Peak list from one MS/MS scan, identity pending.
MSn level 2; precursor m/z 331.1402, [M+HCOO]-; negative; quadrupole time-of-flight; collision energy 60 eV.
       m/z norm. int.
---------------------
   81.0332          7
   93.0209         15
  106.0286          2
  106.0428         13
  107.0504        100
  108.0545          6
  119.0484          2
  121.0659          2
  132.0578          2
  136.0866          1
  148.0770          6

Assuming [M+HCOO]-, subtracting the adduct gives 331.1402 - 44.9982 = 286.1420 Da for the neutral.
25 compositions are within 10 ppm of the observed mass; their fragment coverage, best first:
C10H19ClN8 -0.4 ppm, 100%
C15H18N4O2 -3.4 ppm, 100%
C11H14N10 +6.0 ppm, 100%
Candidates C15H18N4O2 and C11H14N10 share identical fragment coverage; final call C15H18N4O2 (-3.4 ppm, RDBE 9).
What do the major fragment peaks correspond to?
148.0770 C9H10NO-, loss of C7H9N3O3
107.0504 C7H7O-, loss of C9H12N4O3
106.0428 C5H4N3-, loss of C11H15NO4
93.0209 C3HN4-, loss of C13H18O4
Substructures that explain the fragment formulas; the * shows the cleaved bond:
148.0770 *NC1COc2ccccc2C1
Note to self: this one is CCn1cc(NC(=O)NC2COc3ccccc3C2)cn1, C15H18N4O2.
